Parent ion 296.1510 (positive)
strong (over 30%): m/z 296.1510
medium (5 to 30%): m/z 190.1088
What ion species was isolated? [M+H]+. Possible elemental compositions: C13H26FNOS2 (-0.9 ppm), C16H17N5O (+1.4 ppm), C14H22N3O2P (-4.2 ppm); 10 CHNOPSFCl formulas within 5 ppm. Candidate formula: C16H17N5O. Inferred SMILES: CC1(C)CN(c2ncnc3[nH]ncc23)Cc2ccccc2O1. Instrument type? Orbitrap ID-X. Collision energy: NCE 20%.
